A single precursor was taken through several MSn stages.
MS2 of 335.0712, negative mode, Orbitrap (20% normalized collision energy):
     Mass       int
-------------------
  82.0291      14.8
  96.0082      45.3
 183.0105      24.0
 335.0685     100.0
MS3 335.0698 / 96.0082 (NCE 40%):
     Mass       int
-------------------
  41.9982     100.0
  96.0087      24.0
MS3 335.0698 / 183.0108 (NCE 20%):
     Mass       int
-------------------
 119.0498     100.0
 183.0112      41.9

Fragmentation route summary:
C15H15N2O5S-, minus C11H13NO3S gives C4H2NO2-
C15H15N2O5S-, minus C7H8N2O2 gives C8H7O3S-
Adduct	[M-H]-
Formula	C15H16N2O5S
Smiles	CC(=O)c1cccc(S(=O)(=O)N2CC(N3C(=O)CCC3=O)C2)c1
